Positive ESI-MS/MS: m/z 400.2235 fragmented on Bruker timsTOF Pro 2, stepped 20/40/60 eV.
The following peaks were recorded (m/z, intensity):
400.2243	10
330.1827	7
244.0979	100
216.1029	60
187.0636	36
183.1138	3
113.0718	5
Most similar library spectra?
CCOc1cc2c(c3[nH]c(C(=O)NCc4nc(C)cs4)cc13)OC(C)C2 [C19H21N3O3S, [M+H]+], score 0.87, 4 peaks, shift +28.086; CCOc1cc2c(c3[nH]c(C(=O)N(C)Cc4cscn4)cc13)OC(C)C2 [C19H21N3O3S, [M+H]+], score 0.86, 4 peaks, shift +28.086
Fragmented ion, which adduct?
[M+H]+
Suggest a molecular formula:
C22H29N3O4
What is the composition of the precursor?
C22H30N3O4+
What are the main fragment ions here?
330.1827 C18H24N3O3+; 244.0979 C14H14NO3+; 216.1029 C13H14NO2+; 187.0636 C11H9NO2+; 113.0718 C5H9N2O+
Functional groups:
amide, benzene ring, indole, piperazine
Give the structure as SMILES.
CCOc1cc2c(c3[nH]c(C(=O)N4CCN(C(=O)C(C)C)CC4)cc13)OC(C)C2
